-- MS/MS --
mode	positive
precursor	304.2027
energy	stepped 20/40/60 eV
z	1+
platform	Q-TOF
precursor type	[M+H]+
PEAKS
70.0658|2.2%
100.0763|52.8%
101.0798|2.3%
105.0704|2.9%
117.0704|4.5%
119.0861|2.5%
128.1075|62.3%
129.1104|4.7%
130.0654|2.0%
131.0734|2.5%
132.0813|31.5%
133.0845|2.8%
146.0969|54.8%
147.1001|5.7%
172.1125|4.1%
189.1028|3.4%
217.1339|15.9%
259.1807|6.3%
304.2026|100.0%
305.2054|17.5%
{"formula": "C17H25N3O2", "smiles": "N1(CCCN2CCc3ccccc3C2C(N)=O)CCOCC1"}
